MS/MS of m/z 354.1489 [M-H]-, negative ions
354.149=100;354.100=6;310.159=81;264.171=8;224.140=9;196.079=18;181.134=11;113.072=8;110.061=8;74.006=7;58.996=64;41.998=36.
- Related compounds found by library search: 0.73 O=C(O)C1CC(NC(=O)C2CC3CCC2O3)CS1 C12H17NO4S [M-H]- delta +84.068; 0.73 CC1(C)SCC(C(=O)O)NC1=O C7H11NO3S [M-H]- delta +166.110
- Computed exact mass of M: 355.1566
- Formulas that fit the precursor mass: C16H25N3O4S (-1.1 ppm), C9H19F6N7O (+1.8 ppm), C15H23FN5O2P (-3.3 ppm), C17H26NO5P (+3.7 ppm); 28 CHNOPSFCl formulas within 5 ppm
- Candidate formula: C16H25N3O4S
- Diagnostic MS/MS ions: 41.998 = cyanate
- Can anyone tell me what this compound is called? rac-(2R,4R)-4-[1-(pyrrolidine-1-carbonyl)piperidine-4-amido]thiolane-2-carboxylic acid
- Top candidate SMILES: O=C(NC1CSC(C(=O)O)C1)C1CCN(C(=O)N2CCCC2)CC1
- MS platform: Orbitrap ID-X
- Collision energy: NCE 20/30/60 merged
